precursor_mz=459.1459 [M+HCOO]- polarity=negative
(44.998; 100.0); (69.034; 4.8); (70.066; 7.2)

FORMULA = C20H28Cl2N2O3
FRAGMENTS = 70.066 C4H8N-, 69.034 C4H5O-
SMILES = C1CC2(CCOCC2)OCCN1C(=O)NCC(C)(C)c1ccc(Cl)c(Cl)c1
INSTRUMENT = Orbitrap ID-X
COLLISION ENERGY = NCE 60%
